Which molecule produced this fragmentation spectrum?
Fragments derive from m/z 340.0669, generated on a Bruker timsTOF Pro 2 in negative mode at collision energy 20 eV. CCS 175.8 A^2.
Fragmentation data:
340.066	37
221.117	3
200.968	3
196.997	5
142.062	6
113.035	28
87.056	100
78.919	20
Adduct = [M-H]-
Formula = C14H20BrN3O2
Smiles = CNC(=O)CNC(=O)NCC(C)(C)c1cccc(Br)c1
